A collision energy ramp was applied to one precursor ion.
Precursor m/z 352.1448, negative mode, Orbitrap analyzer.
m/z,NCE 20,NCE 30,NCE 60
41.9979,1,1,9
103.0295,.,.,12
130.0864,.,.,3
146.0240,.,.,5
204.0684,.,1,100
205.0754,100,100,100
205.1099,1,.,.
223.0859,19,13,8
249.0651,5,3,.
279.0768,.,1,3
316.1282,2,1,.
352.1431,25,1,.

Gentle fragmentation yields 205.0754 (C14H9N2-) as the main ion, while stronger fragmentation makes 204.0684 (C14H8N2-) the main ion.
{"adduct": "[M-H]-", "fragments": "205.0754 C14H9N2-; 204.0684 C14H8N2-", "formula": "C23H19N3O", "class": "Organoheterocyclic compounds > Quinolines and derivatives > Quinoline carboxamides", "smiles": "O=C(NCCc1ccccc1)c1cc(-c2cccnc2)nc2ccccc12"}
